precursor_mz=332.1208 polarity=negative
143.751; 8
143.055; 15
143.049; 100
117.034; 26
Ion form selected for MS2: [M-H]-
Which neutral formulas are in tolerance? C17H17F2N3O2 (-2.4 ppm), C10H22F3N5S2 (+3.6 ppm), C11H22ClF2N3O4 (+4.2 ppm), C14H21ClFN3O3 (+7.6 ppm), C12H23ClF3N3S (+8.2 ppm); 53 CHNOPSFCl formulas within 10 ppm
Assigned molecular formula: C17H17F2N3O2
Note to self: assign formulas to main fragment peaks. 143.055 C7H7F2N-, 143.049 C10H7O-, 117.034 C8H5O-
Translate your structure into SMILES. c12ccccc1OC(C(F)F)C(C(=O)NC(C)c1cnccn1)C2
Which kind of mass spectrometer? Bruker timsTOF Pro 2
CE: 60 eV
Collision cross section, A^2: 198.5
